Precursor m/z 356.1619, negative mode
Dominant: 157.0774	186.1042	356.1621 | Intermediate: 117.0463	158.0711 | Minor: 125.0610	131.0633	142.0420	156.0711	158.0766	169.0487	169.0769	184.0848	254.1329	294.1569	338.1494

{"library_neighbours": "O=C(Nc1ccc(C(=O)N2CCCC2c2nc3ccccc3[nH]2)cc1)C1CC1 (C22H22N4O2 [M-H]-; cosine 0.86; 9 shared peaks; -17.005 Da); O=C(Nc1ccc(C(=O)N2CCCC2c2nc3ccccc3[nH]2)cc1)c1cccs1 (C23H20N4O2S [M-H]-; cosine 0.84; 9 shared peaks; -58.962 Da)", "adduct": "[M-H]-", "formula": "C19H23N3O4", "rdbe": "10", "smiles": "O=C(O)CCC1CC(C(=O)N2CCCC2c2nc3ccccc3[nH]2)CO1", "instrument": "Bruker timsTOF Pro 2", "collision_energy": "stepped 20/40/60 eV", "ccs": "183.4"}
